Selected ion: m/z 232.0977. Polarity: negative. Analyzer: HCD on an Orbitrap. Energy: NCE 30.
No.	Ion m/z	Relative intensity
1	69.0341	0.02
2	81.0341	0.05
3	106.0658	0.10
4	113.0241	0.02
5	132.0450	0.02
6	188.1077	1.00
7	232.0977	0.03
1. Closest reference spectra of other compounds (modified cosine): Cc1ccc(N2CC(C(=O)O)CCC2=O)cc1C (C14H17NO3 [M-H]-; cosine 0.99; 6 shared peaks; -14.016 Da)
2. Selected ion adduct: [M-H]-
3. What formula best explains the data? C13H15NO3
4. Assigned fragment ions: 188.1077 C12H14NO-; 106.0658 C7H8N-; 81.0341 C5H5O-
5. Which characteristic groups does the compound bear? carboxylic acid; lactam; benzene ring
6. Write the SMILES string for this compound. Cc1ccccc1N1CC(C(=O)O)CCC1=O
7. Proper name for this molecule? 1-(2-methylphenyl)-6-oxopiperidine-3-carboxylic acid
